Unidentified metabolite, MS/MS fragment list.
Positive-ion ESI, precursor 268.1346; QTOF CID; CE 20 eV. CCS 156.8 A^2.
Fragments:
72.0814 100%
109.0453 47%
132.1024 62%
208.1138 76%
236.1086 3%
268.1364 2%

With [M+H]+ as the ion type, we get M = 268.1346 - 1.0073 = 267.1273.
Tolerance 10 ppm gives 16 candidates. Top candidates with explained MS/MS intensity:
C14H18FNO3 +0.9 ppm, 100%
C8H19FN5O2P +4.8 ppm, 84%
C17H17NO2 +5.2 ppm, 84%
C7H15F2N7O2 +6.7 ppm, 84%
Checked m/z 109.0453 again - fits C7H6F+ under C14H18FNO3, nothing fits under C17H17NO2.
With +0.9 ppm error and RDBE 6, C14H18FNO3 fits the fragments better than the alternatives.
With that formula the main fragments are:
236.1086 C13H15FNO2+, loss of methanol (CH4O)
208.1138 C12H15FNO+, loss of C2H4O2
132.1024 C6H14NO2+, loss of C8H5FO
109.0453 C7H6F+, loss of C7H13NO3; fluorobenzyl
72.0814 C4H10N+, loss of C10H9FO3; valine immonium
Substructure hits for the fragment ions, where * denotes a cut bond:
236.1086 *C(=O)C(NC(=O)Cc1ccc(F)cc1)C(C)C
208.1138 *C(NC(=O)Cc1ccc(F)cc1)C(C)C
132.1024 *NC(C(=O)OC)C(C)C
109.0453 *Cc1ccc(F)cc1
Result: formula C14H18FNO3, SMILES COC(=O)C(NC(=O)Cc1ccc(F)cc1)C(C)C
